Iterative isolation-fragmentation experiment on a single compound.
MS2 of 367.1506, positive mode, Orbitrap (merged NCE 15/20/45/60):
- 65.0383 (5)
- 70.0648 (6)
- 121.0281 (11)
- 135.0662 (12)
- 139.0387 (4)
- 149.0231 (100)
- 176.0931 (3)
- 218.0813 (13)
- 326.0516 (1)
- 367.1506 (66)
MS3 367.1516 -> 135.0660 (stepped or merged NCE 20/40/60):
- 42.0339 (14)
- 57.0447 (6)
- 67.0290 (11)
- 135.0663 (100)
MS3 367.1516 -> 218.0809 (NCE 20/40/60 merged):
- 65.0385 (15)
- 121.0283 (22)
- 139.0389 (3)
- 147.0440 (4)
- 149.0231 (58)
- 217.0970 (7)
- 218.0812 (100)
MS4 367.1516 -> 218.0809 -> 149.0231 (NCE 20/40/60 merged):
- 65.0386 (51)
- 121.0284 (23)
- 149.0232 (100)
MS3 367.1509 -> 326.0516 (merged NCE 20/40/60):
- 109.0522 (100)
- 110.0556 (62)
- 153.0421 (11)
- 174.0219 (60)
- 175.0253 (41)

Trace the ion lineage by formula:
C18H19N6O3+ -(C12H12N2O3)-> C6H7N4+
C18H19N6O3+ -(C6H7N5)-> C12H12NO3+ -(C4H7N)-> C8H5O3+
1. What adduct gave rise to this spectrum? [M+H]+
2. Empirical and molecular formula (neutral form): C18H18N6O3
3. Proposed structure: Cc1nnc2ccc(N3CCN(C(=O)c4ccc5c(c4)OCO5)CC3)nn12
